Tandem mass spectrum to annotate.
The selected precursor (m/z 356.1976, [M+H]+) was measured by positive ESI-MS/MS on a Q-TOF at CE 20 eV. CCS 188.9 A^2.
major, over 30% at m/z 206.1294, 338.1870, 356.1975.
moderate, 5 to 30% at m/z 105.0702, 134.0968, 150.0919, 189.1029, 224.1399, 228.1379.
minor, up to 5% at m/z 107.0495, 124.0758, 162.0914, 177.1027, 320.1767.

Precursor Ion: C20H26N3O3+
Fragments: 338.1870 C20H24N3O2+; 206.1294 C11H16N3O+; 189.1029 C11H13N2O+
Formula: C20H25N3O3
Groups: amide, alcohol, benzene ring
Smiles: Cc1ccccc1CC(=O)NCC1CC(c2nc(C3CC3)no2)CC1O
Name: N-{[(1R,2R,4S)-4-(3-cyclopropyl-1,2,4-oxadiazol-5-yl)-2-hydroxycyclopentyl]methyl}-2-(2-methylphenyl)acetamide
